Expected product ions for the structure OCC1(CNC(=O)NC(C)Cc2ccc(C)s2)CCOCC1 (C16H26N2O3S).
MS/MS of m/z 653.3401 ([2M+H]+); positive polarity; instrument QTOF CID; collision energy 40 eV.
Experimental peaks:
128.1065 ; intensité 27
129.0916 ; intensité 88
139.0586 ; intensité 303
146.1179 ; intensité 999
156.0846 ; intensité 421
215.1400 ; intensité 31
309.1617 ; intensité 45
